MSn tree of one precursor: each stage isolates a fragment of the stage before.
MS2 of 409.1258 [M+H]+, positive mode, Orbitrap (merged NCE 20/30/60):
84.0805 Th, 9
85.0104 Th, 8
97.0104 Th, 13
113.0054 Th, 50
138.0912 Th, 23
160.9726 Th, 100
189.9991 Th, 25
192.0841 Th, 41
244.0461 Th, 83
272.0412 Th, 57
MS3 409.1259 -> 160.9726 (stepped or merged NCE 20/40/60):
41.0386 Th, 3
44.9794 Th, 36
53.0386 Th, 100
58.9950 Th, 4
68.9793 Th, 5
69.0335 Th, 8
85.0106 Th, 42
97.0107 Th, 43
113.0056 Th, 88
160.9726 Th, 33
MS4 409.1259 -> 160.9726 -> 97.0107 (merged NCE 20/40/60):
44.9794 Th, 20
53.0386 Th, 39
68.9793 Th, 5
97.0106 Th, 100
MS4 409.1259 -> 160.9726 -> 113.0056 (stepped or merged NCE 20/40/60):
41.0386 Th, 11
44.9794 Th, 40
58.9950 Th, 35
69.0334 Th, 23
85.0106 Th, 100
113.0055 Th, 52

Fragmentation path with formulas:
C19H25N2O4S2+ -(C14H20N2O2)-> C5H5O2S2+ -(O2S)-> C5H5S+
C19H25N2O4S2+ -(C14H20N2O2)-> C5H5O2S2+ -(OS)-> C5H5OS+
{"formula": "C19H24N2O4S2", "smiles": "COc1ccc(NC(=O)C2CCCN(S(=O)(=O)c3ccc(C)s3)C2)cc1C"}
